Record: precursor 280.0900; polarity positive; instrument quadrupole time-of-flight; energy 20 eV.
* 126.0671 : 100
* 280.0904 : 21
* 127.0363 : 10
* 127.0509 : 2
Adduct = [M+H]+
Neutral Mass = 279.0819
Candidate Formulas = C8H17N5O2S2 (+1.3 ppm), C13H11F2N3O2 (+2.8 ppm), C8H12ClF2N7 (+5.9 ppm), C8H17F3NO4P (-7.2 ppm); 26 CHNOPSFCl formulas within 10 ppm
Formula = C13H11F2N3O2
Smiles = Cc1cc(NC(=O)Cc2ccc(F)c(F)c2)nc(=O)[nH]1
